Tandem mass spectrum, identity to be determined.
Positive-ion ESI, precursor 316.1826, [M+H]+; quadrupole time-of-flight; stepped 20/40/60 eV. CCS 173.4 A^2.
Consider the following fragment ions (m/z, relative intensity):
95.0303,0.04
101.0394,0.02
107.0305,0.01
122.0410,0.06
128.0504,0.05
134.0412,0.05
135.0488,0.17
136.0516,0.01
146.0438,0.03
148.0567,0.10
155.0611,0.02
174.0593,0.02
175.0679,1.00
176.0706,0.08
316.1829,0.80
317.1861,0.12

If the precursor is [M+H]+, then M = 316.1826 - 1.0073 = 315.1753 Da.
22 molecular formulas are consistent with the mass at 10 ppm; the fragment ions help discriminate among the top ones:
C18H22FN3O +2.0 ppm, 83%
C8H20F3N9O +3.3 ppm, 73%
C11H19F2N9 +6.9 ppm, 23%
C13H25N5O2S +7.7 ppm, 74%
Fragment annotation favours C18H22FN3O, with a +2.0 ppm error and RDBE of 9.
Top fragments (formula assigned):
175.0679 C10H8FN2+, loss of C8H15NO
95.0303 C6H4F+, loss of C12H19N3O
Which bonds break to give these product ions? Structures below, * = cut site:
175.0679 *Cc1ccn(-c2ccccc2F)n1
95.0303 *c1ccccc1F
Answer: C18H22FN3O, Fc1ccccc1-n1ccc(CN2CCCC3(CCOC3)C2)n1
